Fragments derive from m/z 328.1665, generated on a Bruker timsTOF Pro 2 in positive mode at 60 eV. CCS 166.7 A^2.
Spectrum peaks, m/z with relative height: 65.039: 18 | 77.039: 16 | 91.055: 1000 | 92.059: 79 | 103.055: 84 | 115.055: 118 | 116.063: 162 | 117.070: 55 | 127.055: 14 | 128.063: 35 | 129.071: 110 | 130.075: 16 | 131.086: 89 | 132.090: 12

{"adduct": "[M+H]+", "formula": "C18H21N3O3", "smiles": "Cc1nnc(C2CN(C(=O)C3(Cc4ccccc4)CC3)CCO2)o1"}
